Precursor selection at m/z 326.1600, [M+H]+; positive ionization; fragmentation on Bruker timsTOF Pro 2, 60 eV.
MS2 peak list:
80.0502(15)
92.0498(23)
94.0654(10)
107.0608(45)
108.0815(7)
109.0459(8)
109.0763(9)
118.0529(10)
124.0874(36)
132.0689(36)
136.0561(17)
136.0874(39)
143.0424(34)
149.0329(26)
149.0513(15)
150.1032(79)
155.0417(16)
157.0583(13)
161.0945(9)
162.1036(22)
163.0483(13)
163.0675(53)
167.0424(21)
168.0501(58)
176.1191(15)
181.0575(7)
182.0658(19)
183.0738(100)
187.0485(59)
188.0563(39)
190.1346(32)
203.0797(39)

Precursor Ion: C15H19F3N5+
Formula: C15H18F3N5
Rdbe: 8
Smiles: Cc1cnc(N2CCCC(c3ncc(C(F)(F)F)[nH]3)C2)nc1C
Name: 4,5-dimethyl-2-{3-[5-(trifluoromethyl)-1H-imidazol-2-yl]piperidin-1-yl}pyrimidine
